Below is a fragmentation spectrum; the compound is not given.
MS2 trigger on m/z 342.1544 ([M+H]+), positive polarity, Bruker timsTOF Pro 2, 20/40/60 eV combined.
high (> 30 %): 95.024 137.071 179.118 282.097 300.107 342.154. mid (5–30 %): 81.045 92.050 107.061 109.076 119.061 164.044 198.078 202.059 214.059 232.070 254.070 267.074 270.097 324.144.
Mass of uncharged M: 341.1463. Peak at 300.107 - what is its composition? C12H13F3N5O+. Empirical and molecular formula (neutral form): C15H18F3N5O. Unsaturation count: 8. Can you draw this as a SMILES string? CC(C)n1nccc1C1OCCC1Nc1ccc(C(F)(F)F)nn1.
